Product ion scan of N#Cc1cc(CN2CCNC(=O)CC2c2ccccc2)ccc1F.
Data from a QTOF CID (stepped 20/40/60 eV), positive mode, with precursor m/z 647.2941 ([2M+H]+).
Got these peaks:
[324.151, 1.00] / [174.092, 0.41] / [131.049, 0.39] / [124.020, 0.02]
CCS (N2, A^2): 243.0
